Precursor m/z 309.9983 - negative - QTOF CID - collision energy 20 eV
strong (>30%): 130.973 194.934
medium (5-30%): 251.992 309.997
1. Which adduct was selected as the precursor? [M-H]-
2. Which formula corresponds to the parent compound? C10H14ClNO4S2
3. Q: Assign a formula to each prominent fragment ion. 251.992 C8H11ClNO2S2-; 194.934 C5H4ClO2S2-; 130.973 C5H4ClS-
4. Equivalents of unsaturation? 4
5. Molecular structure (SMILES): CCCN(CC(=O)O)S(=O)(=O)c1cc(C)c(Cl)s1
